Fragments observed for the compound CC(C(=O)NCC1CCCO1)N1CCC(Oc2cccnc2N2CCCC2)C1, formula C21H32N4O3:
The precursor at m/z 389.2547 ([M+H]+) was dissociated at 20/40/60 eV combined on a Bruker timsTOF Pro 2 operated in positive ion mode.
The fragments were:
(70.0651, 0.021)(C4H8N+) (96.0810, 0.793)(C6H10N+) (98.0967, 0.097)(C6H12N+) (114.0917, 0.082)(C6H12NO+) (123.0557, 0.073)(C6H7N2O+) (128.1076, 0.031)(C7H14NO+) (154.1233, 0.047)(C9H16NO+) (163.0873, 0.082)(C9H11N2O+) (165.1030, 0.513)(C9H13N2O+) (225.1607, 0.277)(C12H21N2O2+) (389.2554, 1.000)(C21H33N4O3+)
